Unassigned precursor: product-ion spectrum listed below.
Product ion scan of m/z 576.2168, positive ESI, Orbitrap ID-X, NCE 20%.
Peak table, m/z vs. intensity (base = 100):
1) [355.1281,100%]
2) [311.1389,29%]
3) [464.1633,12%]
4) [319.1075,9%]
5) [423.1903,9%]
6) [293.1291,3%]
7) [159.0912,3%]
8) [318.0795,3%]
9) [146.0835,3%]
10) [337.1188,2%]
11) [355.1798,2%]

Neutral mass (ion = [M+H]+): 576.2168 - 1.0073 = 575.2095 Da.
Note: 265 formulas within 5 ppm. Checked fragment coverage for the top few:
C24H33N9O4S2 -0.3 ppm, 100%
C30H31FN5O4P -0.4 ppm, 100%
C27H35ClF4N3O2P +0.6 ppm, 99%
C31H33N3O6S +0.9 ppm, 100%
Although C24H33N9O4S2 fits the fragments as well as C31H33N3O6S does, the formula is C31H33N3O6S (+0.9 ppm, RDBE 17).
Annotated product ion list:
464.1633 C25H26N3O4S+, loss of C6H8O2
319.1075 C19H15N2O3+, loss of C12H19NO3S
318.0795 C16H16NO4S+, loss of C15H18N2O2
311.1389 C18H19N2O3+, loss of C13H15NO3S
293.1291 C18H17N2O2+, loss of C13H17NO4S
159.0912 C10H11N2+, loss of C21H23NO6S
The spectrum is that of zafirlukast, C31H33N3O6S, SMILES COc1cc(C(=O)NS(=O)(=O)c2ccccc2C)ccc1Cc1cn(C)c2ccc(NC(=O)OC3CCCC3)cc12.
